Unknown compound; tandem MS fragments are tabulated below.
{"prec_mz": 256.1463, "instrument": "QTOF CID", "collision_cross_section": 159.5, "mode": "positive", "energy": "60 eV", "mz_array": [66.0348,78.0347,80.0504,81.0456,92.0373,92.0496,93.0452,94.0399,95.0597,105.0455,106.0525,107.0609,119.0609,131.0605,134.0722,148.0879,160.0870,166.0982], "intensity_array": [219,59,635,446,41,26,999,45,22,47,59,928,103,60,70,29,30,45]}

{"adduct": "[M+H]+", "formula": "C12H18FN3O2", "groups": "methoxy, aniline nitrogen, pyrimidine", "smiles": "c1c(C)nc(COC)nc1N1CC(OCCF)C1"}
